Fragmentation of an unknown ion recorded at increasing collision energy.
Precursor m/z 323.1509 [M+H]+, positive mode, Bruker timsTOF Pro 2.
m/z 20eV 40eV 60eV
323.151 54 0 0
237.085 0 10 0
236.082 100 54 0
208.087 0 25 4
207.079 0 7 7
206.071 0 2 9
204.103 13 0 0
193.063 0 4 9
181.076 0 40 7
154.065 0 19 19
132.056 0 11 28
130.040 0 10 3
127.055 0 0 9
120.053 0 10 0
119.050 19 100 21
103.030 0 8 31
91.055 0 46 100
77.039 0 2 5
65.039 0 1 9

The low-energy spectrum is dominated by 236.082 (C14H10N3O+), the high-energy spectrum by 91.055 (C7H7+).
fragments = 236.082 C14H10N3O+; 208.087 C13H10N3+; 204.103 C12H14NO2+; 181.076 C12H9N2+; 154.065 C11H8N+; 132.056 C7H6N3+; 119.050 C8H7O+; 103.030 C6H3N2+
formula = C18H18N4O2
smiles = N#Cc1ccc(NCc2cccc(C(=O)N3CCOCC3)c2)nc1
